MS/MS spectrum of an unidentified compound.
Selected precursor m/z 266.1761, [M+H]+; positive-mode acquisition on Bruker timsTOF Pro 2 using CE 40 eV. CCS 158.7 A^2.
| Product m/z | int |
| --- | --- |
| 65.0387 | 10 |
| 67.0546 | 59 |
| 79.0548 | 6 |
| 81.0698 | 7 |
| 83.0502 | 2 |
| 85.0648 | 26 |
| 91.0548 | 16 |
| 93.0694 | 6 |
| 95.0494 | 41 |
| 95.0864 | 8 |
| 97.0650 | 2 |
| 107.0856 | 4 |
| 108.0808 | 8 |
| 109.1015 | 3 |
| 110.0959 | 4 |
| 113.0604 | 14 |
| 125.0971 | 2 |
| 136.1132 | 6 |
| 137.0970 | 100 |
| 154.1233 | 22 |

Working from [M+H]+: M = 266.1761 - 1.0073 = 265.1688 Da.
Even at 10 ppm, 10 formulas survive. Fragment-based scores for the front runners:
C15H23NO3 +3.9 ppm, 100%
C13H20FN5 -5.5 ppm, 66%
C9H24N5O2P +7.8 ppm, 43%
C8H20FN7O2 +9.7 ppm, 74%
C10H21F2N5O -9.8 ppm, 41%
Highest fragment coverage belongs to C15H23NO3, which deviates by +3.9 ppm and has RDBE 5.
Peak-by-peak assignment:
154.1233 C9H16NO+, loss of C6H8O2
137.0970 C9H13O+, loss of C6H11NO2
113.0604 C6H9O2+, loss of C9H15NO
108.0808 C7H10N+, loss of C8H14O3
95.0494 C6H7O+, loss of C9H17NO2
91.0548 C7H7+, loss of C8H17NO3
85.0648 C5H9O+, loss of C10H15NO2
67.0546 C5H7+, loss of C10H17NO3
65.0387 C5H5+, loss of C10H19NO3
It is 1-cyclopropyl-2-(oxane-3-carbonyl)-5-oxa-2-azaspiro[3.4]octane, C15H23NO3; SMILES string O=C(C1CCCOC1)N1CC2(CCCO2)C1C1CC1.
